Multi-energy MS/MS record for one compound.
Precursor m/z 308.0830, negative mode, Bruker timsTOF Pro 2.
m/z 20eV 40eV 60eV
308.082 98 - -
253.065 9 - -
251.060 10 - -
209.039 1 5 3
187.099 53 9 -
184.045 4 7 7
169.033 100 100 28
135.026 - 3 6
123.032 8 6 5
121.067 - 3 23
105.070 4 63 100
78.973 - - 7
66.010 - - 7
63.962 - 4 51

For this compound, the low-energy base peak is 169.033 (C8H9O2S-) and the high-energy base peak is 105.070 (C8H9-).
How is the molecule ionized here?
[M-H]-
Fragmentation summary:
251.060 C10H11N4O2S-, 169.033 C8H9O2S-, 105.070 C8H9-, 63.962 O2S-
Empirical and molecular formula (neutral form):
C12H15N5O3S
What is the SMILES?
c1c(C)ccc(S(=O)(=O)Nc2[nH]nnc2C(=O)NC)c1C
What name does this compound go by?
5-(2,4-dimethylbenzenesulfonamido)-N-methyl-1H-1,2,3-triazole-4-carboxamide
